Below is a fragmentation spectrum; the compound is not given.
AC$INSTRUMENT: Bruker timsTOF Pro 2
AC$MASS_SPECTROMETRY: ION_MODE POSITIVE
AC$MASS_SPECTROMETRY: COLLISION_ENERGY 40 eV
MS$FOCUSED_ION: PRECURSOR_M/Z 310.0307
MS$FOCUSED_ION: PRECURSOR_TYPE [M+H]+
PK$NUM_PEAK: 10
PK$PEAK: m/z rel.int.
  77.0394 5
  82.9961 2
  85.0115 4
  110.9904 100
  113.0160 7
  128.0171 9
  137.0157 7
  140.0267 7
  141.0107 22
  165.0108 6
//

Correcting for [M+H]+, the parent compound comes out at 310.0307 - 1.0073 = 309.0234 Da.
formula_candidates=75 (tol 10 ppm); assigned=C14H12ClNO3S; error=+2.5 ppm; rdbe=9
My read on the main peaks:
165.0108 C9H6ClO+, loss of C5H7NO2S
140.0267 C7H7ClN+, loss of C7H6O3S
137.0157 C8H6Cl+, loss of C6H7NO3S
128.0171 C5H6NOS+, loss of C9H7ClO2
113.0160 C6H6Cl+, loss of C8H7NO3S
110.9904 C5H3OS+, loss of C9H10ClNO2
85.0115 C4H5S+, loss of C10H8ClNO3
77.0394 C6H5+, loss of C8H8ClNO3S; phenyl
Bond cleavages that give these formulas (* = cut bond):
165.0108 *C(=O)CC(*)c1ccccc1Cl
140.0267 *NC(*)c1ccccc1Cl
137.0157 *CC(*)c1ccccc1Cl
128.0171 *NC(=O)c1cccs1
Solution: 3-(2-chlorophenyl)-3-[(thiophen-2-yl)formamido]propanoic acid (C14H12ClNO3S), SMILES O=C(O)CC(NC(=O)c1cccs1)c1ccccc1Cl.
